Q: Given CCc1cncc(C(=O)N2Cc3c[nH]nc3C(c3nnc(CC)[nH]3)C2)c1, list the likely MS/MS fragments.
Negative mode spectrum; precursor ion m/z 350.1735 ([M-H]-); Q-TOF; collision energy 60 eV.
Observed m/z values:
64.005 | 8 [C3N2-]; 78.034 | 9 [C5H4N-]; 79.030 | 9 [C4H3N2-]; 91.028 | 19 [C5H3N2-]; 105.045 | 100 [C6H5N2-]; 106.040 | 10 [C5H4N3-]; 119.048 | 10 [C8H7O-]; 121.050 | 14; 135.068 | 8 [C6H7N4-]; 188.096 | 43; 200.095 | 8.
CCS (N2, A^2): 195.4
